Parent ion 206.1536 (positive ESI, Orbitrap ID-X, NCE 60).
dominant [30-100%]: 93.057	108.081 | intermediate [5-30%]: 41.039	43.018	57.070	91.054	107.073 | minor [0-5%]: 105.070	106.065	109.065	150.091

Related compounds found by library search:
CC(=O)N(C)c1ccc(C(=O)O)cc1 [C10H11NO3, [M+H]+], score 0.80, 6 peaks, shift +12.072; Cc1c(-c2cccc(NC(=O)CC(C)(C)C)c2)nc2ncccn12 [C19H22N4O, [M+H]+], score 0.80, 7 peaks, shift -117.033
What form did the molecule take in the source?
[M+H]+
Molecular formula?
C13H19NO
Label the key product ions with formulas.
108.081 C7H10N+; 107.073 C7H9N+; 91.054 C7H7+; 57.070 C4H9+; 43.018 C2H3O+
Molecular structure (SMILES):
CCCCc1ccc(NC(C)=O)c(C)c1
